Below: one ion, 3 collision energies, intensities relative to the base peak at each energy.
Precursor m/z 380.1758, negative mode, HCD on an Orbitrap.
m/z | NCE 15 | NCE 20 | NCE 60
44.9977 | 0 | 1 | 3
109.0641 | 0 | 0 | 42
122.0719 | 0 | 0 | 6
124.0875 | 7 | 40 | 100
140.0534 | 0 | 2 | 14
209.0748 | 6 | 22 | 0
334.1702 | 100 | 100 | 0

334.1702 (C16H24N5OS-) dominates at low energy and 124.0875 (C6H10N3-) at high energy.
- Adduct: [M+HCOO]-
- Annotate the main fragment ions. 334.1702 C16H24N5OS-, 209.0748 C10H13N2OS-, 140.0534 C7H10NS-, 124.0875 C6H10N3-, 109.0641 C5H7N3-
- Identify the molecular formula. C16H25N5OS
- Suggested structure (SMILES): CCc1cc(NC(=O)NC(C)c2nc(C(C)(C)C)cs2)n(C)n1
- Best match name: 1-[1-(4-tert-butyl-1,3-thiazol-2-yl)ethyl]-3-(3-ethyl-1-methyl-1H-pyrazol-5-yl)urea
